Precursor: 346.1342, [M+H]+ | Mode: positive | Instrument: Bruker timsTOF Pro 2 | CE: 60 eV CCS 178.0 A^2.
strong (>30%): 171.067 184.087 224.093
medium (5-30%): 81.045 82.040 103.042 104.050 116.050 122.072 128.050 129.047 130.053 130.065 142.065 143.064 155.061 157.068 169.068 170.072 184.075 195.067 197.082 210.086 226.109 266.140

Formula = C16H19N5O2S
Smiles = CC(CS(C)(=O)=O)N(C)c1cc(-c2ccccc2)nc2ncnn12
